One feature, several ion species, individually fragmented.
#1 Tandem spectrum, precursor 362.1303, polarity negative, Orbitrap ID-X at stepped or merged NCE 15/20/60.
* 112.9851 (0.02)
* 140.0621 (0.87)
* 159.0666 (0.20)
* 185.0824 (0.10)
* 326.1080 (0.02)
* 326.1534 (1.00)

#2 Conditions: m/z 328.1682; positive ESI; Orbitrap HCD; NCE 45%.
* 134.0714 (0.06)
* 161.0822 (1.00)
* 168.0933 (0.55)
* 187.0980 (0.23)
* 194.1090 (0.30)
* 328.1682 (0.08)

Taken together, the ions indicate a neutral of 327.1609 from 362.1303 as [M+Cl]-; 327.1609 from 328.1682 as [M+H]+.
FORMULA	C16H18FN7
FRAGMENTS	from the [M+Cl]- precursor, 326.1534 C16H17FN7-; 185.0824 C10H9N4-
SMILES	CCc1ncnc(N2CCN(c3ncnc4cc[nH]c34)CC2)c1F
